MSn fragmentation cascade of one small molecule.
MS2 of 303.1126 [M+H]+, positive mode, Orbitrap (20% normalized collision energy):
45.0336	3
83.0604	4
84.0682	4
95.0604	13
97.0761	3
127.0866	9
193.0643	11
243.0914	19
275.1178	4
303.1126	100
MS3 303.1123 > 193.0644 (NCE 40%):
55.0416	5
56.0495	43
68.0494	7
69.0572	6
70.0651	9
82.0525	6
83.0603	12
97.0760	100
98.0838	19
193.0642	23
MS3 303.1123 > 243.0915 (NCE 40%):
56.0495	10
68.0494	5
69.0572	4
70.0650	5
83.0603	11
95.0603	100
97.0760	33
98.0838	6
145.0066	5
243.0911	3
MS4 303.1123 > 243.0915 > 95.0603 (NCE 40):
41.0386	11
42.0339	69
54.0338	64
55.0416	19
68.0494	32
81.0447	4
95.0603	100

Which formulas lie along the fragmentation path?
C11H19N4O4S+ -(C5H6N2O)-> C6H13N2O3S+
C11H19N4O4S+ -(C2H4O2)-> C9H15N4O2S+ -(C4H8N2O2S)-> C5H7N2+
FORMULA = C11H18N4O4S
SMILES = COCC(=O)N1CCN(S(=O)(=O)c2cn(C)cn2)CC1
